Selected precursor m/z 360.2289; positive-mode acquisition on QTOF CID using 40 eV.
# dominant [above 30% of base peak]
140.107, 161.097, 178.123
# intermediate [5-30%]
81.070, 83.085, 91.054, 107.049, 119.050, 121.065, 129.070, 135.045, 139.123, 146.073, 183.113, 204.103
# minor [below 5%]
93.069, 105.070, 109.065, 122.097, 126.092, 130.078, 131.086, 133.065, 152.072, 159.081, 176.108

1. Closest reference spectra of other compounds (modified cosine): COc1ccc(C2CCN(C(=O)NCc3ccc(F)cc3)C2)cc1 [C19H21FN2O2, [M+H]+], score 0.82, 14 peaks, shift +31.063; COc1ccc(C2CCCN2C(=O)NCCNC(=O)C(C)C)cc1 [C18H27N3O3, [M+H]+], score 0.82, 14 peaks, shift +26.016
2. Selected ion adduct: [M+H]+
3. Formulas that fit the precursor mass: C12H31ClFN7O2 (+1.2 ppm), C20H29N3O3 (+2.0 ppm), C20H29F4N (-5.5 ppm), C18H28F3N3O (+8.8 ppm), C25H29NO (-9.2 ppm); 28 CHNOPSFCl formulas within 10 ppm
4. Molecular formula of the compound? C20H29N3O3
5. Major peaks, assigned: 178.123 C11H16NO+, 161.097 C11H13O+, 140.107 C8H14NO+, 139.123 C8H15N2+, 83.085 C6H11+
6. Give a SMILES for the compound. CNC(=O)C1CCC(NC(=O)N2CCC(c3ccc(OC)cc3)C2)CC1
7. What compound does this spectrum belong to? 3-(4-methoxyphenyl)-N-[4-(methylcarbamoyl)cyclohexyl]pyrrolidine-1-carboxamide
